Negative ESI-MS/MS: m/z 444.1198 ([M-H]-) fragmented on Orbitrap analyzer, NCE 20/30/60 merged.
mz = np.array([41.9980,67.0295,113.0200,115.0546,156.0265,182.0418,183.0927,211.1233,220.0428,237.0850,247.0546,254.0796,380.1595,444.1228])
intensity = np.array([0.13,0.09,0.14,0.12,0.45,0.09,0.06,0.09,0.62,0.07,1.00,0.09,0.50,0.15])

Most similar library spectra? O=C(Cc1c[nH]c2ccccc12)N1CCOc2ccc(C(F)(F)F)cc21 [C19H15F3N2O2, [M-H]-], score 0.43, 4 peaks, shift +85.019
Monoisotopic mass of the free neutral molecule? 445.1272
Anyone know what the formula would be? C22H21F2N3O3S
Assigned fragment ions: 380.1595 C22H20F2N3O-, 247.0546 C12H11N2O2S-, 220.0428 C11H10NO2S-
Tentative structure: CC1=C(c2ccccc2)S(=O)(=O)N=C1N1CCCN(C(=O)c2cc(F)cc(F)c2)CC1
Which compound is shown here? (3,5-DIFLUOROPHENYL)[4-(4-METHYL-1,1-DIOXIDO-5-PHENYL-3-ISOTHIAZOLYL)-1,4-DIAZEPAN-1-YL]METHANONE
